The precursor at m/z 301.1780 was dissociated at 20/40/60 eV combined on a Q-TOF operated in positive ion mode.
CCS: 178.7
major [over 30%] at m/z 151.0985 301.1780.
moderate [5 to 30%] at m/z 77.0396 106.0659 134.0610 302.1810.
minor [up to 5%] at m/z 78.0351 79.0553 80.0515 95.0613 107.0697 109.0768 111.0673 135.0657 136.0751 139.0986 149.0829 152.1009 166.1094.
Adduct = [M+H]+
Precursor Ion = C15H21N6O+
Formula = C15H20N6O
Smiles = CCc1cncc(C(=O)N2CCCC2c2nc(N)n(C)n2)c1
Name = 3-[1-(5-ethylpyridine-3-carbonyl)pyrrolidin-2-yl]-1-methyl-1H-1,2,4-triazol-5-amine
